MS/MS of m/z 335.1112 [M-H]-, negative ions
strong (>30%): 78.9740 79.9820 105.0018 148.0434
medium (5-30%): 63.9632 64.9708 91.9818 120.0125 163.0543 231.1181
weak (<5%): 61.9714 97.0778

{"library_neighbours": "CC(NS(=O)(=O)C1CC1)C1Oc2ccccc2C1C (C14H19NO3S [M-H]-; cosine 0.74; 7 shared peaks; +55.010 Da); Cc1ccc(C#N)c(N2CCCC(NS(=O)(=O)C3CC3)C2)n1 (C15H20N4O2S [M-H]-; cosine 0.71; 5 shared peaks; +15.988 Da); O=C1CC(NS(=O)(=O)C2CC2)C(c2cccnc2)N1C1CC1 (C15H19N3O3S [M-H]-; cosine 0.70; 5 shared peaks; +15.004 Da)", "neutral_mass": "336.1177", "formula": "C13H24N2O4S2", "smiles": "C1CC1S(=O)(=O)N1CCCC(NS(=O)(=O)CC2CCC2)C1", "instrument": "Bruker timsTOF Pro 2", "collision_energy": "60 eV", "ccs": "174.2"}
